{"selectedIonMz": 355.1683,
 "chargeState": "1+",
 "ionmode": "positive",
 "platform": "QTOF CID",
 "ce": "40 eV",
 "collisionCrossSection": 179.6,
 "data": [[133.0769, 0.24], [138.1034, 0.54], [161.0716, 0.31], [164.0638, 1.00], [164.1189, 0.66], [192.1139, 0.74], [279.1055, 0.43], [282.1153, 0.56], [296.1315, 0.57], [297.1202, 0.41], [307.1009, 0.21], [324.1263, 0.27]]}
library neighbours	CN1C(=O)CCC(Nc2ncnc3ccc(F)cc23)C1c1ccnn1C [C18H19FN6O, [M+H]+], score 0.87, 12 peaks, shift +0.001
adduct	[M+H]+
candidate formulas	C12H24ClF5N4 (+0.2 ppm), C10H21ClF2N10 (+0.8 ppm), C18H19FN6O (+1.7 ppm), C20H28ClFS (+7.3 ppm), C15H23FN6OS (-7.9 ppm); 61 CHNOPSFCl formulas within 10 ppm
formula	C18H19FN6O
fragments	296.1315 C16H15FN5+; 192.1139 C10H14N3O+; 164.0638 C8H7FN3+
rdbe	12
smiles	CN1C(=O)CCC(Nc2ncnc3cccc(F)c23)C1c1ccnn1C
